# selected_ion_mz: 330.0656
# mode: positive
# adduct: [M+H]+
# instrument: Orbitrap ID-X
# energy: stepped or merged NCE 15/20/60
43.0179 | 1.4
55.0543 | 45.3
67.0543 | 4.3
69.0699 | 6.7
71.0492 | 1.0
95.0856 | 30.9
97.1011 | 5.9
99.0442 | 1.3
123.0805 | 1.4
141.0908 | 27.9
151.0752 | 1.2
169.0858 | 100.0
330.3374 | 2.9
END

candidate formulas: C15H17Cl2NO3 (-0.7 ppm), C14H8F5N3O (-1.3 ppm), C13H13ClFN3O4 (+1.4 ppm), C10H17Cl2F4NO2 (+3.3 ppm), C13H15NO7S (+4.3 ppm); 41 CHNOPSFCl formulas within 5 ppm
formula: C15H17Cl2NO3
smiles: CC1CC(CC(C)C(=O)Nc2cc(Cl)ccc2Cl)C(=O)O1
